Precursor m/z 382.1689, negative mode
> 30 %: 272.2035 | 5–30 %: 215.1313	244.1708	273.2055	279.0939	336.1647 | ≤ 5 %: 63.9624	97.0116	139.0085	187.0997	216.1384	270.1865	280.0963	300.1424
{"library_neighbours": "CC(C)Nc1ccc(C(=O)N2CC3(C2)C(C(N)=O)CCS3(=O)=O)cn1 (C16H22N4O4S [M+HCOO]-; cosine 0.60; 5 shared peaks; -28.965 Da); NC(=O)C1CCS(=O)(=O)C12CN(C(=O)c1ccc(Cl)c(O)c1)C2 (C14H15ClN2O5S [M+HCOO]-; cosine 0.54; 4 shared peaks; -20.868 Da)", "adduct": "[M+HCOO]-", "formula": "C18H27NO3S", "precursor_ion": "C19H28NO5S-", "fragments": "336.1647 C18H26NO3S-, 279.0939 C14H17NO3S-, 272.2035 C18H26NO-, 244.1708 C16H22NO-", "neutral_losses": "CH2O2 (formic acid from the adduct) to 336.1647", "smiles": "Cc1cccc(C(NC(=O)C2CCS(=O)(=O)CC2)C(C)(C)C)c1", "instrument": "Bruker timsTOF Pro 2", "collision_energy": "40 eV", "ccs": "194.1"}
